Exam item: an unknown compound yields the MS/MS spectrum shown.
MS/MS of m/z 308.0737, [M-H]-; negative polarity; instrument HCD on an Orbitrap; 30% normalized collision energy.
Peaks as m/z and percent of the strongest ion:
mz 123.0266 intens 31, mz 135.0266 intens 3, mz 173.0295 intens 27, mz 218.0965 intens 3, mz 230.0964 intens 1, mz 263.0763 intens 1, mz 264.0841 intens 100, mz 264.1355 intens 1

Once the [M-H]- adduct is accounted for, M = 308.0737 + 1.0073 = 309.0810 Da.
Tolerance 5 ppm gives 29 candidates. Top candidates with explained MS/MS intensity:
C10H11N7O5 -3.9 ppm, 79%
C18H15NO2S -4.4 ppm, 99%
C12H14F3NO5 -4.6 ppm, 76%
C9H17FN5O2PS -4.8 ppm, 99%
Candidate C18H15NO2S preferred (-4.4 ppm, RDBE 12); candidates such as C9H17FN5O2PS achieve the same coverage only with more heteroatom kinds.
Can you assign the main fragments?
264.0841 C17H14NS-, loss of carbon dioxide (CO2)
173.0295 C10H7NS-, loss of C8H7O2
135.0266 C8H7S-, loss of C10H7NO2
123.0266 C7H7S-, loss of C11H7NO2
Result: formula C18H15NO2S, SMILES Cc1ccc(SCc2nc3ccccc3cc2C(=O)O)cc1
